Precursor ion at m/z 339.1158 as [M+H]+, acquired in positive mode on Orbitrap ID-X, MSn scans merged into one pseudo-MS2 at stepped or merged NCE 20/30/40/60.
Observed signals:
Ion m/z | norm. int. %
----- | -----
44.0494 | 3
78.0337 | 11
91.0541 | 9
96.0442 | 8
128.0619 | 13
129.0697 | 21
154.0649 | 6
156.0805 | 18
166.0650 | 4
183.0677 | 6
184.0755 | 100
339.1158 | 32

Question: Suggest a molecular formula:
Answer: C19H18N2O2S
Question: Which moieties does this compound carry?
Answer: amide; benzene ring; pyridine; thiophene
Question: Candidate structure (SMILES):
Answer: CN(Cc1cccnc1Oc1ccccc1)C(=O)Cc1cccs1
Question: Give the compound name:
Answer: N-METHYL-N-[(2-PHENOXYPYRIDIN-3-YL)METHYL]-2-(THIOPHEN-2-YL)ACETAMIDE
